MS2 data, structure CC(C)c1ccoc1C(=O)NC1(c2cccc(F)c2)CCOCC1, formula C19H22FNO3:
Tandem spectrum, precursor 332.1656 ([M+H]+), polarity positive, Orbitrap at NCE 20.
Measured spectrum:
mz,intensity,formula
109.045,24,C7H6F+
135.060,43,C9H8F+
137.060,26,C8H9O2+
149.076,30,C10H10F+
154.086,999,C8H12NO2+
161.076,74,C11H10F+
179.087,336,C11H12FO+
